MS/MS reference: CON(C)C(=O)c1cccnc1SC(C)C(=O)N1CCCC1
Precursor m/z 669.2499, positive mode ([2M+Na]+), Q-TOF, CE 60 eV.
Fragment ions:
STRONG (over 30%): 346.120 [C15H21N3NaO3S+]
MEDIUM (5 to 30%): 92.048 [C4H7NNa+]
WEAK (up to 5%): 92.045 148.077 189.010 [C7H6N2NaOS+] 148.074 [C7H11NNaO+] 184.095 134.057 [C6H9NNaO+]
